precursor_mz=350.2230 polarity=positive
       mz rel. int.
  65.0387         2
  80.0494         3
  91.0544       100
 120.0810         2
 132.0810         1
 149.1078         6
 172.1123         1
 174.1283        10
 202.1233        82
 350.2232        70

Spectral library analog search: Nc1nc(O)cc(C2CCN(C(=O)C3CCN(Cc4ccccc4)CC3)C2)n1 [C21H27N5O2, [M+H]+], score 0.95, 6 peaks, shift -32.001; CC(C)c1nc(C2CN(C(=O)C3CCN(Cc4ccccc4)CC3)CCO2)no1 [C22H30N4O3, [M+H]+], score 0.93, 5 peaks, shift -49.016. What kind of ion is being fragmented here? [M+H]+. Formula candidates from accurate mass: C22H27N3O (+0.9 ppm), C20H32NO2P (-3.8 ppm), C12H28FN9S (-4.3 ppm), C15H32N3O4P (+7.7 ppm); 20 CHNOPSFCl formulas within 10 ppm. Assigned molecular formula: C22H27N3O. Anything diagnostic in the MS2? 91.0544 = benzyl/tropylium. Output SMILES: O=C(C1CCN(Cc2ccccc2)CC1)N1CCCC1c1ccccn1. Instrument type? Bruker timsTOF Pro 2. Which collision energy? stepped 20/40/60 eV. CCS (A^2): 179.5.
